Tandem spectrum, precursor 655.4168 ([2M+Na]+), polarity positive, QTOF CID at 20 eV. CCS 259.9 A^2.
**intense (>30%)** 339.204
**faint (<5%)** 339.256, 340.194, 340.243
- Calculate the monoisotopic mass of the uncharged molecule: 316.2151
- Predicted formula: C19H28N2O2
- Fragment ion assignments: 339.204 C19H28N2NaO2+
